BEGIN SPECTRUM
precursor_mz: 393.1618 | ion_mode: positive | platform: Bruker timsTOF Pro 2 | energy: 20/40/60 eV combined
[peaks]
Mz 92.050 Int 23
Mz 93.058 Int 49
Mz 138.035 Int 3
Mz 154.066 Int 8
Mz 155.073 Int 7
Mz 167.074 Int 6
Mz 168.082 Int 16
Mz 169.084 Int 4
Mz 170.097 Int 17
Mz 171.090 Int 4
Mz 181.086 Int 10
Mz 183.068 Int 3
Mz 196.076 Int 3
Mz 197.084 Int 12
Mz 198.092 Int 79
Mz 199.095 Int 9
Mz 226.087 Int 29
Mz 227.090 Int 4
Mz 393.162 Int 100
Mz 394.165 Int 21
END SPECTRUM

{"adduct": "[M+H]+", "formula": "C23H21FN2O3", "smiles": "CC1CN(C(=O)Cc2cccc(OCc3cccnc3)c2)c2ccc(F)cc2O1"}
